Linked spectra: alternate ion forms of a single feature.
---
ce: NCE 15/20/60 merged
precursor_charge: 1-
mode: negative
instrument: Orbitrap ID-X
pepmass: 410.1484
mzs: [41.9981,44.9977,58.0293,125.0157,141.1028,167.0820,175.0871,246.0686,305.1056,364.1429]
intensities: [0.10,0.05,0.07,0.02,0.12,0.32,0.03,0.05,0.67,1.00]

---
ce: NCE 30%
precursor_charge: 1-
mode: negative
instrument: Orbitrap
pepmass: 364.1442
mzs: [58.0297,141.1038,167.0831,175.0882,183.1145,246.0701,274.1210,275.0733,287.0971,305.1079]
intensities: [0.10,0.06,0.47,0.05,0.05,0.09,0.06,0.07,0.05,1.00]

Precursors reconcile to 365.1502 from 410.1484 as [M+HCOO]-; 365.1515 from 364.1442 as [M-H]-.
formula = C18H24ClN3O3
fragments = from the [M+HCOO]- precursor, 364.1429 C18H23ClN3O3-, 305.1056 C16H18ClN2O2-, 167.0820 C8H11N2O2-, 141.1028 C7H13N2O-, 41.9981 CNO-
smiles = CNC(=O)C1(NC(=O)CC(NC(C)=O)c2ccc(Cl)cc2)CCCC1
name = 1-[3-(4-chlorophenyl)-3-acetamidopropanamido]-N-methylcyclopentane-1-carboxamide
